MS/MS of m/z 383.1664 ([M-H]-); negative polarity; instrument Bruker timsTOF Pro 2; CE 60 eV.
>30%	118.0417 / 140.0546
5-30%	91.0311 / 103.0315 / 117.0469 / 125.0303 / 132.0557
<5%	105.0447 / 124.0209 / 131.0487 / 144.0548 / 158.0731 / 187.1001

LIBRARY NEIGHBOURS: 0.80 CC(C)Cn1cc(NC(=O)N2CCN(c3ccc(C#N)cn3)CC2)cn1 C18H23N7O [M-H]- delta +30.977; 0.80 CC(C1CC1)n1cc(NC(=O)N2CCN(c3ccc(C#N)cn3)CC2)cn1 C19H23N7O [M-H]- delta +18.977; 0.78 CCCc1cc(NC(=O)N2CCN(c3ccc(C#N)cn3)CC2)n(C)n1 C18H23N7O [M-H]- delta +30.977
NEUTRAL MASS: 384.1732
CANDIDATE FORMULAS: C19H24N6OS (+1.2 ppm), C11H20F4N10O (-5.4 ppm), C17H30ClFO6 (+5.7 ppm), C16H34ClN2O2PS (-7.9 ppm), C18H31ClF2O2S (+9.2 ppm); 89 CHNOPSFCl formulas within 10 ppm
FORMULA: C19H24N6OS
FRAGMENTS: 187.1001 C10H11N4-, 140.0546 C7H10NS-, 132.0557 C7H6N3-, 125.0303 C6H7NS-, 118.0417 C6H4N3-, 117.0469 C7H5N2-, 103.0315 C6H3N2-, 91.0311 C5H3N2-
SMILES: CC(C)(C)c1csc(CNC(=O)N2CCN(c3ccc(C#N)cn3)CC2)n1
